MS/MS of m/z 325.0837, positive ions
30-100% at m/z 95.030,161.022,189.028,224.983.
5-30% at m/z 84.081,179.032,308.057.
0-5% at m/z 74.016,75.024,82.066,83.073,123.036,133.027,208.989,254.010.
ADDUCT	[M+H]+
CANDIDATE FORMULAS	C12H15F3N2O3S (+2.7 ppm), C11H17ClF4O4 (+3.9 ppm), C7H16ClF3N6OS (+5.3 ppm), C17H15F3OS (-9.7 ppm); 87 CHNOPSFCl formulas within 10 ppm
FORMULA	C12H15F3N2O3S
PRECURSOR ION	C12H16F3N2O3S+
FRAGMENTS	308.057 C12H13F3NO3S+; 254.010 C8H7F3NO3S+; 224.983 C7H4F3O3S+; 161.022 C7H4F3O+; 84.081 C5H10N+
GROUPS	primary amine; sulfonamide; benzene ring; pyrrolidine; trifluoromethyl
SMILES	NCC1CCCN1S(=O)(=O)c1cccc(OC(F)(F)F)c1
INSTRUMENT	Bruker timsTOF Pro 2
COLLISION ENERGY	40 eV
CCS	170.8
